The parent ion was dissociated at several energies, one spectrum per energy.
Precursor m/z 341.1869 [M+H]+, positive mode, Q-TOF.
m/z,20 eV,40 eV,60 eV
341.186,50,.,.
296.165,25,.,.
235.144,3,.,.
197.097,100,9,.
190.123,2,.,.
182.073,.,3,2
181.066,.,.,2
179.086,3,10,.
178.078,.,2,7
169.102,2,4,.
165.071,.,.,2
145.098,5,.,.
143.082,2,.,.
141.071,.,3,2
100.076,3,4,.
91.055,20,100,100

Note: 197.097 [C14H13O+] is the top peak at low CE, replaced by 91.055 [C7H7+] once the energy is high.
Q: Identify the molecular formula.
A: C20H24N2O3
Q: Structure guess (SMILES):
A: COC1CC(C(N)=O)N(Cc2ccccc2OCc2ccccc2)C1
